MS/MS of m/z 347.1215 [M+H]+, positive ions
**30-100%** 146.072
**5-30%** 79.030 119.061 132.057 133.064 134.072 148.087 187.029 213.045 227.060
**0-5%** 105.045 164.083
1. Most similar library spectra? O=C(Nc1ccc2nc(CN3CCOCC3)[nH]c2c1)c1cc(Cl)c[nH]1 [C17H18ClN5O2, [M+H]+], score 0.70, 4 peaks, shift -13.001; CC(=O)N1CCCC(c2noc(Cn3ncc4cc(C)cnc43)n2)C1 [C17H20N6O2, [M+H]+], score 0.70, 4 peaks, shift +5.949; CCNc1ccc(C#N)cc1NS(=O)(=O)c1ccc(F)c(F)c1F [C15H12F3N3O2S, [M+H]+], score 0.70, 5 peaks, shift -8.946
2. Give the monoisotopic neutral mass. 346.1133
3. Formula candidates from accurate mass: C10H23FN4O4S2 (-0.7 ppm), C13H14N8O4 (+1.2 ppm), C13H22N4O3S2 (+2.6 ppm), C11H24FN2O5PS (+4.2 ppm), C15H21Cl2FN4 (+4.3 ppm); 90 CHNOPSFCl formulas within 10 ppm
4. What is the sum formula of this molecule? C13H22N4O3S2
5. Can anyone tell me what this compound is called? N-(cyclopropylmethyl)-6-{[2-hydroxy-2-methyl-3-(methylsulfanyl)propyl]amino}pyridazine-3-sulfonamide
6. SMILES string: CSCC(C)(O)CNc1ccc(S(=O)(=O)NCC2CC2)nn1
7. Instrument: Bruker timsTOF Pro 2
8. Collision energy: 60 eV
9. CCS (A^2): 186.3
